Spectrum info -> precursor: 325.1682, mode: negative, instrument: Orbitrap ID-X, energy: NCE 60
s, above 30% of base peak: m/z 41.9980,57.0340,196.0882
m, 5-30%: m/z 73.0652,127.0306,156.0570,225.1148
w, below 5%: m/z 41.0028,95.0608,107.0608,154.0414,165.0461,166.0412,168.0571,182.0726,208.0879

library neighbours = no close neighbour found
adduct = [M-H]-
neutral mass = 326.1754
formula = C15H23FN4O3
diagnostic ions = 41.9980 = cyanate
smiles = Cc1nc(N(C)CC2CN(C(=O)OC(C)(C)C)C2)[nH]c(=O)c1F
